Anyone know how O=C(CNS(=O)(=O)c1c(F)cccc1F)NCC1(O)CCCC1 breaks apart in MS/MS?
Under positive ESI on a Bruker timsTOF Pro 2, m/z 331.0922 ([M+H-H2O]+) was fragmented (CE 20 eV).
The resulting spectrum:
# BIG PEAKS (above 30% of base peak)
331.093 [C14H17F2N2O3S+],251.030 [C8H9F2N2O3S+],206.009 [C7H6F2NO2S+],81.070 [C6H9+]
# MID-SIZE PEAKS (5-30%)
263.030 [C9H9F2N2O3S+],253.028,223.035 [C7H9F2N2O2S+],137.001 [C2H5N2O3S+],98.097 [C6H12N+],79.055 [C6H7+]
# SMALL PEAKS (below 5%)
235.033,208.004,176.982 [C6H3F2O2S+]
Collision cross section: 172.6
